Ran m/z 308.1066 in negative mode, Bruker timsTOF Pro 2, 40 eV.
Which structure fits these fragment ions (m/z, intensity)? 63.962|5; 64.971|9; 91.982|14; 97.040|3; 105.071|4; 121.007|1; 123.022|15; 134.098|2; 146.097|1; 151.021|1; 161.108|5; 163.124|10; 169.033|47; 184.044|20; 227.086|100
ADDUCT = [M-H]-
NEUTRAL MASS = 309.1147
PRECURSOR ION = C14H18N3O3S-
FRAGMENTS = 227.086 C10H15N2O2S-; 184.044 C8H10NO2S-; 169.033 C8H9O2S-; 123.022 C2H7N2O2S-; 105.071 C8H9-; 91.982 CH2NO2S-; 64.971 HO2S-; 63.962 O2S-
FORMULA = C14H19N3O3S
RDBE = 7
GROUPS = sulfonamide, urea, benzene ring, alkyne
SMILES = C#CCNC(=O)NCCNS(=O)(=O)c1cc(C)ccc1C
